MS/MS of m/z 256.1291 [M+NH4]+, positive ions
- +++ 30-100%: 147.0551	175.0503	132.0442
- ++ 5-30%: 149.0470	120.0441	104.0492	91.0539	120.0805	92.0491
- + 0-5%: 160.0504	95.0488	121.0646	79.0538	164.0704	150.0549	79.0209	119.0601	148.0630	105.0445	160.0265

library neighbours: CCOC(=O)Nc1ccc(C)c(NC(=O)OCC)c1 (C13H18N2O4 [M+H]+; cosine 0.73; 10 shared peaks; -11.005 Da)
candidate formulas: C11H14N2O4 (-0.3 ppm), C9H16F2N2OS (+0.6 ppm), C11H20ClFS (-2.3 ppm), C6H15ClN6O2 (+3.2 ppm)
formula: C11H14N2O4
groups: methoxy; carbamate; benzene ring
smiles: COC(=O)Nc1ccc(C)c(NC(=O)OC)c1
name: Obtucarbamate A
instrument: Orbitrap ID-X
collision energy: NCE 60
